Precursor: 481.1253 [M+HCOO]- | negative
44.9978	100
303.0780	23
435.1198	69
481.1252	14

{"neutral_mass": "436.1289", "candidate_formulas": "C17H26Cl2N4O5 (-2.1 ppm), C14H25ClF3N4O4P (+3.9 ppm), C22H25ClO7 (-4.1 ppm); 133 CHNOPSFCl formulas within 5 ppm", "formula": "C22H25ClO7", "precursor_ion": "C23H26ClO9-", "fragments": "435.1198 C22H24ClO7-; 303.0780 C17H16ClO3-", "class": "Benzenoids > Benzene and substituted derivatives > Diphenylmethanes", "name": "Ertugliflozin", "smiles": "CCOc1ccc(Cc2cc(C34OCC(CO)(O3)C(O)C(O)C4O)ccc2Cl)cc1", "instrument": "Orbitrap ID-X", "collision_energy": "NCE 15%"}
